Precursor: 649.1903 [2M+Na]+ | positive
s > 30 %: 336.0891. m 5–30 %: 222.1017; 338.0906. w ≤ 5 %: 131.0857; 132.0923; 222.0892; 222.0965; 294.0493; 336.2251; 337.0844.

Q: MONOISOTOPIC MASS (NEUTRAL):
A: 313.0997
Q: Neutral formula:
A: C15H15N5OS
Q: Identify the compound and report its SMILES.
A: c1ncn(Cc2nnc(SCc3ccc4c(c3)CCC4)o2)n1
Q: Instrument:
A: Bruker timsTOF Pro 2
Q: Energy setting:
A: 40 eV
Q: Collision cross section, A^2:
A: 236.4
